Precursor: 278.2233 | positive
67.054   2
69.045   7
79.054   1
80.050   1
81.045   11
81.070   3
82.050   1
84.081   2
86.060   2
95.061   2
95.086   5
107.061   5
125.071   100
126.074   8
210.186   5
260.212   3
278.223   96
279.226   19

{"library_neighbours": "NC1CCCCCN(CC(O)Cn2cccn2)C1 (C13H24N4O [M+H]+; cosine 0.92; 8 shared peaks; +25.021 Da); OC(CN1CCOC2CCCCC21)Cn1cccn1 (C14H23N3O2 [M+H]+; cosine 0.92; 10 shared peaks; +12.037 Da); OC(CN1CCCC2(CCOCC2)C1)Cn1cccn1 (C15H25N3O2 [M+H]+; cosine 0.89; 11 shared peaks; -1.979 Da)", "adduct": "[M+H]+", "formula": "C16H27N3O", "smiles": "OC(CN1CCCC1C1CCCCC1)Cn1cccn1", "instrument": "Bruker timsTOF Pro 2", "collision_energy": "stepped 20/40/60 eV", "ccs": "164.1"}
